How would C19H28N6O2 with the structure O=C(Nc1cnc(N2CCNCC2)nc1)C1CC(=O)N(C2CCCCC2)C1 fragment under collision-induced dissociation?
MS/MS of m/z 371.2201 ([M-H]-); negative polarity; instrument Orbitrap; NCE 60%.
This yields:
major: [134.059 [C6H6N4-],152.107 [C9H14NO-],178.109 [C8H12N5-],232.120 [C11H14N5O-],260.115 [C12H14N5O2-]]
moderate: [41.998 [CNO-],108.044 [C4H4N4-],121.052 [C5H5N4-],163.098 [C8H11N4-],180.102 [C10H14NO2-],190.087 [C11H12NO2-],259.107 [C12H13N5O2-],267.088 [C14H11N4O2-]]
minor: [192.102 [C11H14NO2-],371.219 [C19H27N6O2-]]
